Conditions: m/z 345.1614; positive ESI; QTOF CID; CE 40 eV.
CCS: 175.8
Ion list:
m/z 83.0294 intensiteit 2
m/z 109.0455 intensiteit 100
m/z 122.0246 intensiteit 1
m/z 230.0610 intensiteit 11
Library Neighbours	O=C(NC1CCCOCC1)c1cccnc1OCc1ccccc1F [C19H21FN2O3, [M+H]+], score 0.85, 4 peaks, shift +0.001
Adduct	[M+H]+
Formula	C19H21FN2O3
Fragments	230.0610 C13H9FNO2+, 109.0455 C7H6F+
Smiles	CN(CC1CCOC1)C(=O)c1cccnc1OCc1ccccc1F
